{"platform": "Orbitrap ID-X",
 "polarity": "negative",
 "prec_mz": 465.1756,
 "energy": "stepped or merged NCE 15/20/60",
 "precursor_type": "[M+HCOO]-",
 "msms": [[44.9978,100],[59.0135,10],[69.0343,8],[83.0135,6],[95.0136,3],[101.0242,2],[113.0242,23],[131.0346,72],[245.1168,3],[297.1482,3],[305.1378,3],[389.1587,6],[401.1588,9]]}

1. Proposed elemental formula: C22H28O8
2. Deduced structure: C=C1C(=O)OC2C=C(C)C(OC(C)=O)CC=C(C)CC(OC(=O)C(=CCO)CO)C12
3. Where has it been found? Schkuhria pinnata, Eupatorium cannabinum, Eupatorium glehnii, Eupatorium chinense and 7 more
